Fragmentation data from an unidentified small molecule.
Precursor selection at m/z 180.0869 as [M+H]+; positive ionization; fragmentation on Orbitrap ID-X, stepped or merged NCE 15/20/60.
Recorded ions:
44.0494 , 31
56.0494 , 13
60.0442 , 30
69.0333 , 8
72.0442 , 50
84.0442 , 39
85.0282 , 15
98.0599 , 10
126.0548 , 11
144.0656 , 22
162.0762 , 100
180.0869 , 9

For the [M+H]+ case the neutral comes to 180.0869 - 1.0073 = 179.0796 Da.
Neutral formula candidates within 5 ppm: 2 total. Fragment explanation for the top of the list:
C6H13NO5 +1.4 ppm, 68%
C7H17NS2 -3.5 ppm, 14%
Alternative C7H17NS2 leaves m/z 162.0762 unexplained; C6H13NO5 annotates it as C6H12NO4+.
Top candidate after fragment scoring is C6H13NO5 at +1.4 ppm with RDBE 1.
Proposed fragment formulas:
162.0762 C6H12NO4+, loss of water (H2O)
144.0656 C6H10NO3+, loss of two waters (H4O2)
126.0548 C6H8NO2+, loss of H6O3
85.0282 C4H5O2+, loss of C2H9NO3
84.0442 C4H6NO+, loss of C2H8O4
72.0442 C3H6NO+, loss of C3H8O4
60.0442 C2H6NO+, loss of C4H8O4
56.0494 C3H6N+, loss of C3H8O5
44.0494 C2H6N+, loss of C4H8O5
Verdict: 2-Amino-2-Deoxy-D-Glucopyranose, formula C6H13NO5, SMILES NC1C(O)OC(CO)C(O)C1O.
NP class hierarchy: Carbohydrates > Aminosugars and aminoglycosides
